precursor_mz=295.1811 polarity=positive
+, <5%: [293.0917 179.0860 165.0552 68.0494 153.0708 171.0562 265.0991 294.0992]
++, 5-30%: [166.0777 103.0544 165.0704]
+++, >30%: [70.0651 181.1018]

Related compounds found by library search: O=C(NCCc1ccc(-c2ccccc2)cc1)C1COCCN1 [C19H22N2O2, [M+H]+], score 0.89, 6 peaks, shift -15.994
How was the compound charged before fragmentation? [M+H]+
Which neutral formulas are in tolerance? C19H22N2O (+2.1 ppm), C16H26N2OS (-9.4 ppm), C13H27ClN2O3 (+9.5 ppm); 15 CHNOPSFCl formulas within 10 ppm
Which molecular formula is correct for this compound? C19H22N2O
Major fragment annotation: 181.1018 C14H13+; 166.0777 C13H10+; 70.0651 C4H8N+
Which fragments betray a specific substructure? 70.0651 = pyrrolinium (proline/pyrrolidine immonium)
Annotated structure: O=C(NCC(c1ccccc1)c1ccccc1)C1CCCN1
MS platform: Bruker timsTOF Pro 2
CE: 40 eV
CCS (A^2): 177.2
